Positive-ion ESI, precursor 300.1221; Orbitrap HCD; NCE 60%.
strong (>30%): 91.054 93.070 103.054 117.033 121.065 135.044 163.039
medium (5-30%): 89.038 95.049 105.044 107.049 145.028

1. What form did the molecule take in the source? [M+H]+
2. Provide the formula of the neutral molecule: C17H17NO4
3. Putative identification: n-trans-caffeoyltyramine
4. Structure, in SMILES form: O=C(C=Cc1ccc(O)c(O)c1)NCCc1ccc(O)cc1
5. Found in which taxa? Lycium chinense, Limoniastrum guyonianum, Ceratostigma willmottianum and others
